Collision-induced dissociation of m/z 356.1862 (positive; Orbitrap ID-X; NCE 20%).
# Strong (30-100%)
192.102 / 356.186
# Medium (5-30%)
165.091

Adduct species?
[M+H]+
Identify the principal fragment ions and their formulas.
192.102 C11H14NO2+, 165.091 C10H13O2+
Which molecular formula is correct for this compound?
C21H25NO4
SMILES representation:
COc1cc2c(cc1OC)C1Cc3ccc(OC)c(OC)c3CN1CC2
Name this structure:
Rotundine
